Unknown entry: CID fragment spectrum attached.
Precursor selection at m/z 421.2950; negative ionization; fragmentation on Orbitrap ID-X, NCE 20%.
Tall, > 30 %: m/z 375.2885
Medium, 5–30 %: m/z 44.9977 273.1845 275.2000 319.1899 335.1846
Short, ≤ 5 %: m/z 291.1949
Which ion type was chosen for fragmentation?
[M+HCOO]-
From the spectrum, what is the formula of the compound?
C24H40O3
Any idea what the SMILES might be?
CC(CCC(=O)O)C1CCC2C3CCC4CC(O)CCC4(C)C3CCC12C
Any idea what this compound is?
Lithocholic acid
